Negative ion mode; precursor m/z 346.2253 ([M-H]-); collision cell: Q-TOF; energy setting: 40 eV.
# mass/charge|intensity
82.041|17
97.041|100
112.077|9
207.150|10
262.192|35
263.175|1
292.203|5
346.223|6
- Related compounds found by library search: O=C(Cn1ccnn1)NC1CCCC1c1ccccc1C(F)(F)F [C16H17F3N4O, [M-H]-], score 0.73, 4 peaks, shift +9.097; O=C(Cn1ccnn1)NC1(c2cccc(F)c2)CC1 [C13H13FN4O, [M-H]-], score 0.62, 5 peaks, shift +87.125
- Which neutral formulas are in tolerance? C18H29N5O2 (+1.3 ppm), C16H34N3O3P (-3.5 ppm), C13H29F4N5O (+5.0 ppm); 13 CHNOPSFCl formulas within 10 ppm
- What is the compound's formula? C18H29N5O2
- Report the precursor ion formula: C18H28N5O2-
- 2D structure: C1(NC(=O)Cn2ccnn2)CCN(C(=O)C2(CC)CC2)CC(C)(C)C1
